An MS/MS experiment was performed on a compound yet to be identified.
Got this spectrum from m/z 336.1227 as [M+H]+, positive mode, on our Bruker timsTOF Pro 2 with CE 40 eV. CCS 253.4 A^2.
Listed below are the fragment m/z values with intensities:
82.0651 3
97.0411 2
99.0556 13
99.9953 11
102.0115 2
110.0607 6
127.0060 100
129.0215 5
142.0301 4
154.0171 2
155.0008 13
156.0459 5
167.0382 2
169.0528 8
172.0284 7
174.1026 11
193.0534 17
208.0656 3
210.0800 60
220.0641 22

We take [M+H]+, so the intact neutral weighs 336.1227 - 1.0073 = 335.1154 Da.
Elemental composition C15H18ClN5O2 (+1.6 ppm, RDBE 9), picked from 68 formulas within 10 ppm.
What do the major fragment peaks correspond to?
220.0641 C11H11ClN3+, loss of C4H8N2O2
210.0800 C10H13ClN3+, loss of C5H6N2O2
174.1026 C10H12N3+, loss of C5H7ClN2O2
172.0284 C6H7ClN3O+, loss of C9H12N2O
155.0008 C6H4ClN2O+, loss of C9H15N3O
129.0215 C5H6ClN2+, loss of C10H13N3O2
127.0060 C5H4ClN2+, loss of C10H15N3O2
110.0607 C6H8NO+, loss of C9H11ClN4O
99.0556 C4H7N2O+, loss of C11H12ClN3O
Candidate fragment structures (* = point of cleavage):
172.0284 *NC(=O)c1nc(C)ncc1Cl
155.0008 *C(=O)c1nc(C)ncc1Cl
129.0215 *c1nc(C)ncc1Cl
127.0060 *c1nc(C)ncc1Cl
Matched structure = 5-chloro-2-methyl-N-[(1S,2R)-2-[(1-methyl-1H-pyrazol-4-yl)oxy]cyclopentyl]pyrimidine-4-carboxamide, C15H18ClN5O2, Cc1ncc(Cl)c(C(=O)NC2CCCC2Oc2cnn(C)c2)n1
